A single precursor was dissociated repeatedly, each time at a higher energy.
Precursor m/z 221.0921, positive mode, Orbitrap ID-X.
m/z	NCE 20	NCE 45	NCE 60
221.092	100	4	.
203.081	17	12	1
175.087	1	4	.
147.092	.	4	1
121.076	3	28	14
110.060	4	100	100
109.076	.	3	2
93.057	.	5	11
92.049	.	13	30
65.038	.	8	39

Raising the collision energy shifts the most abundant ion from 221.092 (C11H13N2O3+) to 110.060 (C6H8NO+).
Adduct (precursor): [M+H]+. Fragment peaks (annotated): 203.081 C11H11N2O2+, 121.076 C7H9N2+, 110.060 C6H8NO+, 93.057 C6H7N+, 92.049 C6H6N+. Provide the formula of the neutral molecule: C11H12N2O3. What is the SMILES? O=C(O)C1CC(=O)N(Cc2ccccn2)C1.
